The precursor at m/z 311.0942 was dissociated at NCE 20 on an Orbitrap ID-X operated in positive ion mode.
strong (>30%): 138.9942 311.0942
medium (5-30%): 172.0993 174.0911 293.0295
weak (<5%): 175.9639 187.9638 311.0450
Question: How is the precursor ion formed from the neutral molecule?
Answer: [M+H-H2O]+
Question: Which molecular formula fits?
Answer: C18H17ClN2O2
Question: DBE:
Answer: 11
Question: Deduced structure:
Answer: Cn1cc(C(O)CNC(=O)c2cccc(Cl)c2)c2ccccc21
